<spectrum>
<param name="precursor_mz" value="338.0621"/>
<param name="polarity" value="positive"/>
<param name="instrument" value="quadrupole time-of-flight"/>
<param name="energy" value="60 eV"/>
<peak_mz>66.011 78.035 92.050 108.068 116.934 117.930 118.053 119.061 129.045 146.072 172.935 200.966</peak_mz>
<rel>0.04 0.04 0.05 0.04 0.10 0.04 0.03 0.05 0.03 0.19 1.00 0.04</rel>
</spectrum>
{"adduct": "[M+H]+", "formula": "C13H16BrN5O", "smiles": "CCn1ncc(Br)c1C(=O)Nc1cccnc1N(C)C"}
